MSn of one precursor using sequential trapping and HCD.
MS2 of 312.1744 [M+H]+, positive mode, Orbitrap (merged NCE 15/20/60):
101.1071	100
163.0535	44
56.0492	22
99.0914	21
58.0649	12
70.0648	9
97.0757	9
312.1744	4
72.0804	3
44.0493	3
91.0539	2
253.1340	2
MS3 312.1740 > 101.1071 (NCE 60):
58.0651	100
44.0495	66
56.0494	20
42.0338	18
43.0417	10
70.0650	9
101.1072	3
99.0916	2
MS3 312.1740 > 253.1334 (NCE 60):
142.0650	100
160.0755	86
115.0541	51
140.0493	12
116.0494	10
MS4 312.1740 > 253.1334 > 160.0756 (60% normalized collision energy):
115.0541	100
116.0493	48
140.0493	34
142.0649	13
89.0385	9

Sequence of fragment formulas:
C15H26N3O2S+ -(C10H13NO2S)-> C5H13N2+
Formula	C15H25N3O2S
Smiles	CCC(CNS(=O)(=O)N1CCN(C)CC1)c1ccccc1
